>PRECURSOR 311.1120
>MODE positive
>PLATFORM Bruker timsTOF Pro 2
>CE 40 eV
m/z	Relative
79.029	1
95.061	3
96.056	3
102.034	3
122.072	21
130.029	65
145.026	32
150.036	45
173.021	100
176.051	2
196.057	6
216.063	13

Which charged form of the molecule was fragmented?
[M+H]+
Neutral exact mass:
310.1041
Candidate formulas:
C9H11FN10O2 (-1.0 ppm), C14H13F3N4O (+1.9 ppm), C12H10N10O (+2.6 ppm), C12H19FO8 (-5.4 ppm); 49 CHNOPSFCl formulas within 10 ppm
Suggest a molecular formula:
C14H13F3N4O
Rings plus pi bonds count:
9
Please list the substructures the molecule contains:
amide, benzene ring, trifluoromethyl
Best-matching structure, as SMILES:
O=C(NCCNc1cnccn1)c1ccccc1C(F)(F)F
